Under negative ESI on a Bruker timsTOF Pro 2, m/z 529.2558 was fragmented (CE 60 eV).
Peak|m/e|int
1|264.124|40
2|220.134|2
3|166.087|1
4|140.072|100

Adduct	[2M-H]-
Formula	C14H19NO4
Precursor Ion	C28H37N2O8-
Smiles	O=C(O)C1CC2CCC1N2C(=O)C1CC2CCC1O2
